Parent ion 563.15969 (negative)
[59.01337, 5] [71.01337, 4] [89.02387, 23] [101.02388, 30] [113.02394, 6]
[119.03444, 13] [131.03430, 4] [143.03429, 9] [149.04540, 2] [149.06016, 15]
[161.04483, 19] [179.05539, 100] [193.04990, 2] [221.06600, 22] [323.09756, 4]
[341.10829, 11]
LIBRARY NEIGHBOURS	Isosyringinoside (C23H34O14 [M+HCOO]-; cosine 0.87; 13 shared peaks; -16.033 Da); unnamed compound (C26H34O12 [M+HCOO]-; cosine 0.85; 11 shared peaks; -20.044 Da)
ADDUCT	[M+HCOO]-
FORMULA	C22H30O14
CLASS	Organooxygen compounds
NP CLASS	Terpenoids; Monoterpenoids; Secoiridoid monoterpenoids
SMILES	C=CC1C2=CCOC(=O)C2=COC1OC1OC(COC2OC(CO)C(O)C(O)C2O)C(O)C(O)C1O
NAME	6'-O-beta-D-Glucosylgentiopicroside
INSTRUMENT	Orbitrap ID-X
COLLISION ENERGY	NCE 20
